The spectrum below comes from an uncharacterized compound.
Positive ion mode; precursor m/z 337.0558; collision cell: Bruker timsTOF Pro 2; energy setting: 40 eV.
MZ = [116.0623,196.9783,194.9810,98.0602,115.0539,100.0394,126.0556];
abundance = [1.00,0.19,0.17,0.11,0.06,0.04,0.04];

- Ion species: [M+H]+
- Composition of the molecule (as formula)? C15H17BrN2O2
- Annotated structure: CN1CC(C(=O)NC2CCc3c(Br)cccc32)CC1=O
- What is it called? N-(4-bromo-2,3-dihydro-1H-inden-1-yl)-1-methyl-5-oxopyrrolidine-3-carboxamide
